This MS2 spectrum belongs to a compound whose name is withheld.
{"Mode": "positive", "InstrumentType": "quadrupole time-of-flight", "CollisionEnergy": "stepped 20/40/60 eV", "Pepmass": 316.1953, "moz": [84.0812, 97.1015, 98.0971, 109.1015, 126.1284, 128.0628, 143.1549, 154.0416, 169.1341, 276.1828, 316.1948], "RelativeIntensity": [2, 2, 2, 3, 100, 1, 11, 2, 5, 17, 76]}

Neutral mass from [M+H]+: 316.1953 - 1.0073 = 315.1880 Da.
13 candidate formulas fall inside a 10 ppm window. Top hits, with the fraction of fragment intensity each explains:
C14H23F2N5O +3.0 ppm, 88%
C14H26FN5S -4.0 ppm, 87%
C17H22FN5 +6.7 ppm, 88%
Both C14H23F2N5O and C17H22FN5 account for the product ions equally. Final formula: C14H23F2N5O (+3.0 ppm, RDBE 5).
Top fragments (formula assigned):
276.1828 C14H22N5O+, loss of F2H2
169.1341 C9H17N2O+, loss of C5H7F2N3
143.1549 C8H19N2+, loss of C6H5F2N3O
126.1284 C8H16N+, loss of C6H8F2N4O
Proposed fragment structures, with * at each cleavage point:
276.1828 *C(*)c1c(NC(=O)NC2CCNCC(C)(C)C2)cnn1C
169.1341 *C(=O)NC1CCNCC(C)(C)C1
143.1549 *NC1CCNCC(C)(C)C1
126.1284 *C1CCNCC(C)(C)C1
Compound: Cn1ncc(NC(=O)NC2CCNCC(C)(C)C2)c1C(F)F; Formula: C14H23F2N5O
